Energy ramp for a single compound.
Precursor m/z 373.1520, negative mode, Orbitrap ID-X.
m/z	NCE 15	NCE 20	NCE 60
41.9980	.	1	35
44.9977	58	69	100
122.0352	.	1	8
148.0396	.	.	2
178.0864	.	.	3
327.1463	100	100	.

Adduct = [M+HCOO]-
Fragments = 327.1463 C17H19N4O3-, 41.9980 CNO-
Formula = C17H20N4O3
Smiles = CC(C)Oc1ccc(C(=O)NCCNC(=O)c2cnccn2)cc1
